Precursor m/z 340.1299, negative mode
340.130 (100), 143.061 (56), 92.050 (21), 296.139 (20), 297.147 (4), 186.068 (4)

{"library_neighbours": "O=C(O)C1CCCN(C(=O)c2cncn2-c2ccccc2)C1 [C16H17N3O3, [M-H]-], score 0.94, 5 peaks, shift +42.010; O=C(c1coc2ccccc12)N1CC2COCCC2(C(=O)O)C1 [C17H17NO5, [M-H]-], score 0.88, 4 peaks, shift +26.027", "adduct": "[M-H]-", "formula": "C18H19N3O4", "precursor_ion": "C18H18N3O4-", "neutral_losses": "CO2 (carbon dioxide) to 296.139", "smiles": "O=C(c1ccn(-c2ccccc2)n1)N1CC2COCCC2(C(=O)O)C1", "instrument": "Bruker timsTOF Pro 2", "collision_energy": "stepped 20/40/60 eV", "ccs": "195.6"}
